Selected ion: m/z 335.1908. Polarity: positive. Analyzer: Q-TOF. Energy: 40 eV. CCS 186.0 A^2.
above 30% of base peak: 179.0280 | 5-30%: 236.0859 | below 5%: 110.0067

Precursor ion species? [M+H]+
Candidate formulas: C17H26N4OS (+2.4 ppm), C13H26N4O6 (-5.1 ppm), C18H27N2O2P (+7.5 ppm), C14H30N4OS2 (-7.7 ppm); 29 CHNOPSFCl formulas within 10 ppm
What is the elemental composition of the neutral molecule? C17H26N4OS
Top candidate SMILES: Cc1nn(C)c2sc(C(=O)NCC(C)N3CCC(C)CC3)cc12
